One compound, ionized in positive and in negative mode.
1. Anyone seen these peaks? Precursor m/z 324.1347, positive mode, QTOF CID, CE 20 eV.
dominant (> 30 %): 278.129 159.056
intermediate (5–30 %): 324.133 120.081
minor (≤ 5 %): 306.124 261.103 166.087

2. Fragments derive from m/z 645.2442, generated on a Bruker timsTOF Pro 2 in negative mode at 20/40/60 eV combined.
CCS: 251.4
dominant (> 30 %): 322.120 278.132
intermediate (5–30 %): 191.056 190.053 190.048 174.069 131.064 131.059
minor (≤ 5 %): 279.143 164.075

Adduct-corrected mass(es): 323.1274 from 324.1347 as [M+H]+, 323.1257 from 645.2442 as [2M-H]-.
Formula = C18H17N3O3
Fragments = from the [2M-H]- precursor, 322.120 C18H16N3O3-, 278.132 C17H16N3O-, 190.053 C10H8NO3-
Smiles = c1(C(=O)NC(Cc2ccccc2)C(=O)O)n[nH]c2ccc(C)cc12
